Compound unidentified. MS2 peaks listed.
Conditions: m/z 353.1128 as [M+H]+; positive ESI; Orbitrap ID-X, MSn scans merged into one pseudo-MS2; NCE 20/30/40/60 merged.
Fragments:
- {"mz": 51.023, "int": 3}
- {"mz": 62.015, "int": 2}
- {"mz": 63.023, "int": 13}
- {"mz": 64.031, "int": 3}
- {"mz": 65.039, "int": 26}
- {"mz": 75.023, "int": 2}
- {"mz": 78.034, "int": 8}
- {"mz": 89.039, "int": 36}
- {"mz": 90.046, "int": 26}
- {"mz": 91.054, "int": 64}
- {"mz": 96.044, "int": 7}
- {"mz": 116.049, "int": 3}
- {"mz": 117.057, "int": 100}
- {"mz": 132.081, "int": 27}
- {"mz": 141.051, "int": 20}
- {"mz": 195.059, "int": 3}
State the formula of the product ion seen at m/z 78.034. C5H4N+
Lost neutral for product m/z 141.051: C9H12N2O2S
What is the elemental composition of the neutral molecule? C17H18F2N2O2S
How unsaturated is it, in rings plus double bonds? 9
Groups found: sulfonamide; benzene ring; pyridine
Resolved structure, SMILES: O=S(=O)(Cc1ccc(C(F)F)cc1)NCC1(c2ccccn2)CC1
